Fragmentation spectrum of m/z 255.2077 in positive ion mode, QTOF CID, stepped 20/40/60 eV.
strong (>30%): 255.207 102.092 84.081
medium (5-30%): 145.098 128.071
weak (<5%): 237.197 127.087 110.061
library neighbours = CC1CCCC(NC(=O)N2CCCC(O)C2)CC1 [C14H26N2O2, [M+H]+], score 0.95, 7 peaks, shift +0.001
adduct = [M+H]+
formula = C14H26N2O2
precursor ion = C14H27N2O2+
neutral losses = H2O (water) to 237.197
diagnostic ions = 84.081 = tetrahydropyridinium (piperidine type)
rdbe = 3
smiles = CC(C)(C)C1CC(NC(=O)N2CCC(O)CC2)C1
